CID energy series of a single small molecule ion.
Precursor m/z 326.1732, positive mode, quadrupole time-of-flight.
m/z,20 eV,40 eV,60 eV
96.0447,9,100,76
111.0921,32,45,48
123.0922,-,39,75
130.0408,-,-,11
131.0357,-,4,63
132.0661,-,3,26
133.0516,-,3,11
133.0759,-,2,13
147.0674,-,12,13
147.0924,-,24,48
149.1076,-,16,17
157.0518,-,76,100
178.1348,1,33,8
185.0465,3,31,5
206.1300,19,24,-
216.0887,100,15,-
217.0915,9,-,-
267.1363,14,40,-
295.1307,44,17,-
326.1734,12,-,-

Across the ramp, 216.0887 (C10H10N5O+) is the base peak at the low end and 157.0518 (C8H5N4+) at the high end.
ADDUCT	[M+H]+
FRAGMENTS	295.1307 C15H15N6O+; 267.1363 C14H15N6+; 216.0887 C10H10N5O+; 206.1300 C11H16N3O+; 185.0465 C9H5N4O+; 178.1348 C10H16N3+; 157.0518 C8H5N4+; 149.1076 C9H13N2+
FORMULA	C16H19N7O
SMILES	Cc1nn(C)c(C)c1C1C(Nc2ccc(C#N)nn2)CC(=O)N1C
NAME	6-{[(2S,3R)-1-methyl-5-oxo-2-(1,3,5-trimethyl-1H-pyrazol-4-yl)pyrrolidin-3-yl]amino}pyridazine-3-carbonitrile
